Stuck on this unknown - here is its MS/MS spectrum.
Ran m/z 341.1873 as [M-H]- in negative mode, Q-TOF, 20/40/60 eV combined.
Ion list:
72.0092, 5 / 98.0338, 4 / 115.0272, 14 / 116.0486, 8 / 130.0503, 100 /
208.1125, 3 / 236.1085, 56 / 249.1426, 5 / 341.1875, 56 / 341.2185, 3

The [M-H]- assignment implies a neutral mass of 341.1873 + 1.0073 = 342.1946 Da.
With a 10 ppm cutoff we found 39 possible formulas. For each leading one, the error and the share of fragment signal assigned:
C11H28FN6O3P +0.4 ppm, 100%
C20H26N2O3 +0.7 ppm, 98%
C10H24F2N8O3 +1.9 ppm, 100%
Fragment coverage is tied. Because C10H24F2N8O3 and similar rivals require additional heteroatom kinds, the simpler C20H26N2O3 is chosen (+0.7 ppm; RDBE 9).
Fragment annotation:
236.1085 C16H14NO-, loss of C4H11NO2
130.0503 C5H8NO3-, loss of C15H17N
115.0272 C4H5NO3-, loss of C16H20N
Likely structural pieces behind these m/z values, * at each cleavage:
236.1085 *C(=O)NC(c1cccc(C)c1)c1cccc(C)c1
130.0503 *C(=O)NCC(O)COC
115.0272 *OCC(O)CNC(*)=O
Identified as COCC(O)CNC(=O)NC(c1cccc(C)c1)c1cccc(C)c1 (molecular formula C20H26N2O3).
Mirror-image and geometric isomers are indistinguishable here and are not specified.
